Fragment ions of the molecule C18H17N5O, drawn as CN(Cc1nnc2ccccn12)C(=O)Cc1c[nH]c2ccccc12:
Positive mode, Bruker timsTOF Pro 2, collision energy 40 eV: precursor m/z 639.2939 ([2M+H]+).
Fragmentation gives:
120.0548 13 C6H6N3+
132.0538 7 C7H6N3+
163.0997 100 C8H11N4+
164.0935 6
261.1118 5
320.1499 59 C18H18N5O+
CCS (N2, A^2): 236.1
